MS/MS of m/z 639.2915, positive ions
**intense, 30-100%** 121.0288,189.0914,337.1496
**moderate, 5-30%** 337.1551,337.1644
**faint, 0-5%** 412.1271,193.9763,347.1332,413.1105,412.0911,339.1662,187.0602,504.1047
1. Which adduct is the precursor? [2M+H]+
2. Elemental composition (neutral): C17H21NO5
3. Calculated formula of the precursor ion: C34H43N2O10+
4. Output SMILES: C1COC(C(=O)O)CN1C(=O)c1ccc(OC2CCCC2)cc1
5. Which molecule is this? 4-[4-(cyclopentyloxy)benzoyl]morpholine-2-carboxylic acid
6. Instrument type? Bruker timsTOF Pro 2
7. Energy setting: 60 eV
8. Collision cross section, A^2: 253.3
